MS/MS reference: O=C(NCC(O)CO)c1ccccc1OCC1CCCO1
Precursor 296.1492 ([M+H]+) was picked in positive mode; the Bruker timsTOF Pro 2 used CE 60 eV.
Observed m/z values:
**large, 30-100%** 77.039 [C6H5+],83.049 [C5H7O+],91.055 [C7H7+],95.050 [C6H7O+],121.029 [C7H5O2+]
**medium, 5-30%** 93.035 [C6H5O+],107.050 [C7H7O+],115.055 [C9H7+],131.050 [C9H7O+],133.029 [C8H5O2+],135.045 [C8H7O2+],159.046 [C10H7O2+]
